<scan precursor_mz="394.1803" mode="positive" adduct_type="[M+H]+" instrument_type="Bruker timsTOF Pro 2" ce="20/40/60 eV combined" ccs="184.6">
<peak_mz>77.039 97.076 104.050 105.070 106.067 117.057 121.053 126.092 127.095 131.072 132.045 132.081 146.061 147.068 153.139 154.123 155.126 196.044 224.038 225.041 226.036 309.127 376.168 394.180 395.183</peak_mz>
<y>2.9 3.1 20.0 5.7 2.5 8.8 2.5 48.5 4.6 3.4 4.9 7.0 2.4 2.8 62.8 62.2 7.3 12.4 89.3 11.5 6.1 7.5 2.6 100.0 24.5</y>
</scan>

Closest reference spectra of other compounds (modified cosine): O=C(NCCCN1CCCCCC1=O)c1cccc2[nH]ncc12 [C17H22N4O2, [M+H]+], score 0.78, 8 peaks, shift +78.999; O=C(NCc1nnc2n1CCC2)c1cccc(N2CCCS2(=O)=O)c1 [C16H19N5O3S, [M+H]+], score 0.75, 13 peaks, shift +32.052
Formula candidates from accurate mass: C19H25ClFN5O (-0.4 ppm), C19H27N3O4S (+2.0 ppm), C16H26ClF2N5O2 (-3.3 ppm), C15H27N3O9 (-4.3 ppm), C18H30F2NO2PS (+6.9 ppm); 90 CHNOPSFCl formulas within 10 ppm
What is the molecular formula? C19H27N3O4S
What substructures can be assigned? amide; lactam; aniline nitrogen; sulfonamide; benzene ring
Which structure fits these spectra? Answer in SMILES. CCC(CCNC(=O)c1cccc(N2CCCS2(=O)=O)c1)N1CCCC1=O
Which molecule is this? 3-(1,1-dioxo-1lambda6,2-thiazolidin-2-yl)-N-[3-(2-oxopyrrolidin-1-yl)pentyl]benzamide
